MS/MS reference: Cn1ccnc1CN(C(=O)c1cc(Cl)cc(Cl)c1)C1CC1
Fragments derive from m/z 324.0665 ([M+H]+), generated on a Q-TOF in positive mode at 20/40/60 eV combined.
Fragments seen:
95.061 | 100 "C5H7N2+"
108.984 | 2 "C6H2Cl+"
144.961 | 9 "C6H3Cl2+"
172.957 | 16 "C7H3Cl2O+"
324.067 | 23 "C15H16Cl2N3O+"
Ion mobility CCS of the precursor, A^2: 175.6
